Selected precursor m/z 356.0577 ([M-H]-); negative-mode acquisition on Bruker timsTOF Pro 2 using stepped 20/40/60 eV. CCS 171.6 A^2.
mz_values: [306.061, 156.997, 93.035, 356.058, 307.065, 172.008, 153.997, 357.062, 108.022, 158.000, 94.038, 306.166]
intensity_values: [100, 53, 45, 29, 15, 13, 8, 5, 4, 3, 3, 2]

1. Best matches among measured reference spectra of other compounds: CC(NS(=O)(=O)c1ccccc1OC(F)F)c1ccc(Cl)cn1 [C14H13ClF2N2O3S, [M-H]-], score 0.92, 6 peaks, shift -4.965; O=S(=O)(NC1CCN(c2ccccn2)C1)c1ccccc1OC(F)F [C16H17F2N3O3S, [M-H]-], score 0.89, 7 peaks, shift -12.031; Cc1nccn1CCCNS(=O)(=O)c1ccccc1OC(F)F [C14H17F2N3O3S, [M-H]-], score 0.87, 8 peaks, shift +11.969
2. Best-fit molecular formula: C16H14F3NO3S
3. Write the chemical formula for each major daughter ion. 306.061 C15H13FNO3S-, 172.008 C6H6NO3S-, 156.997 C6H5O3S-, 153.997 C6H4NO2S-, 93.035 C6H5O-
4. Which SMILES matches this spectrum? O=S(=O)(NC1CCc2cc(F)ccc21)c1ccccc1OC(F)F
5. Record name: 2-(difluoromethoxy)-N-(5-fluoro-2,3-dihydro-1H-inden-1-yl)benzene-1-sulfonamide
